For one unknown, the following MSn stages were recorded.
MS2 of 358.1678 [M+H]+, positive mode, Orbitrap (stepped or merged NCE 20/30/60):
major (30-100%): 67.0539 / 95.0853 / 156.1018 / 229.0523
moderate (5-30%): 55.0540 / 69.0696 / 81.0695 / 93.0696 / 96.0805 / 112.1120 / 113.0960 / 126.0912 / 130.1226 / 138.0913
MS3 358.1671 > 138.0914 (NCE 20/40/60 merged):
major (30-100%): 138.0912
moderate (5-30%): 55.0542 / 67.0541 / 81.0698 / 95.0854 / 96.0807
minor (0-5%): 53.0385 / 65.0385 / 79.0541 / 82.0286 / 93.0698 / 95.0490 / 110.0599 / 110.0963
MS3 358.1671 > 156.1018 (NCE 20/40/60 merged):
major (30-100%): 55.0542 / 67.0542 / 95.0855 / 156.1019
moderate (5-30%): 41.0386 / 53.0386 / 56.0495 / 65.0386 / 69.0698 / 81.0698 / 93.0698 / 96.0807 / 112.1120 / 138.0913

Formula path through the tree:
C18H21FN5O2+ -(C10H9FN4O)-> C8H12NO+
C18H21FN5O2+ -(C10H7FN4)-> C8H14NO2+
Which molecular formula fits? C18H20FN5O2
Molecular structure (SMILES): N#Cc1c(F)cccc1-n1ccc(NC(=O)N2CCC(CCO)CC2)n1
Title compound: N-[1-(2-cyano-3-fluorophenyl)-1H-pyrazol-3-yl]-4-(2-hydroxyethyl)piperidine-1-carboxamide
